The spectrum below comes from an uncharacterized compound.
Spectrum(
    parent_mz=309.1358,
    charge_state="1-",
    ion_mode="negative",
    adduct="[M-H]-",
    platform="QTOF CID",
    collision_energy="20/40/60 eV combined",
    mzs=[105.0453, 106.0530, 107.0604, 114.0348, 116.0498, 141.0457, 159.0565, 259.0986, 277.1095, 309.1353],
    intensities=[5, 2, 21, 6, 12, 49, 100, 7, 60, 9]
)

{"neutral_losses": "CH4O (methanol) to 277.1095", "formula": "C17H18N4O2", "smiles": "COC1CC(c2ncc[nH]2)N(C(=O)c2cccc3cc[nH]c23)C1"}
